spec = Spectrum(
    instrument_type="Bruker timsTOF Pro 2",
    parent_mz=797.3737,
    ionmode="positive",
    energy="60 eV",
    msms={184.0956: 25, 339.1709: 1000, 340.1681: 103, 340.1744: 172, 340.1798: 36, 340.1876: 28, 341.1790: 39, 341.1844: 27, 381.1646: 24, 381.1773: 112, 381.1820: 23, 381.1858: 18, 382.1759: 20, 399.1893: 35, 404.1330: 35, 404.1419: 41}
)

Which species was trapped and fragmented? [2M+H]+
Formula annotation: C22H26N2O5
What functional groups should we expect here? carboxylic acid; amide; benzene ring; pyrrolidine
Structure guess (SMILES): CCc1ccc(-c2cc(C(=O)N3CC4(CCOCC4)CC3CC(=O)O)no2)cc1
